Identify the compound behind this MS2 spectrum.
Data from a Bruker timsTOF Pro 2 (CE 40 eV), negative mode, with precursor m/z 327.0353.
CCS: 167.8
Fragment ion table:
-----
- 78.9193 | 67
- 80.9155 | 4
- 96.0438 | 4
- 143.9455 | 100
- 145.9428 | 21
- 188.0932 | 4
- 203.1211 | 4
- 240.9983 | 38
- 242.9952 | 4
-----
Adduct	[M-H]-
Neutral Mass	328.0423
Precursor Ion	C13H16BrN2O3-
Fragments	240.9983 C9H10BrN2O-; 203.1211 C12H15N2O-; 143.9455 C4H3BrN-; 96.0438 C5H6NO-; 78.9193 Br-
Formula	C13H17BrN2O3
Groups	carboxylic acid, amide, pyrrolidine, aryl bromide
Smiles	CC(C)n1cc(Br)cc1C(=O)N1CCCC1C(=O)O
